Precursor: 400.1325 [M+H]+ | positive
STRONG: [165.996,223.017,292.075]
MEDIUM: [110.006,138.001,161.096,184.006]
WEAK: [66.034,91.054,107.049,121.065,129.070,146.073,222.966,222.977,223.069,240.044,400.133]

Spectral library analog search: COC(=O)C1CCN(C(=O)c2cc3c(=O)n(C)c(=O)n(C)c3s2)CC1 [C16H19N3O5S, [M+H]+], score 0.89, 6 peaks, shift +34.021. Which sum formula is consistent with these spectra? C20H21N3O4S. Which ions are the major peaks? 292.075 C13H14N3O3S+, 223.017 C9H7N2O3S+, 165.996 C7H4NO2S+, 161.096 C11H13O+, 66.034 C4H4N+. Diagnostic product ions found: 91.054 = benzyl/tropylium. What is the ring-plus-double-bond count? 12. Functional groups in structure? amide, methoxy, benzene ring, pyrrolidine, thiophene, pyrimidine. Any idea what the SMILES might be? COc1ccc(C2CCCN2C(=O)c2cc3c(=O)n(C)c(=O)n(C)c3s2)cc1. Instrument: Orbitrap ID-X. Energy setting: stepped or merged NCE 15/20/60.
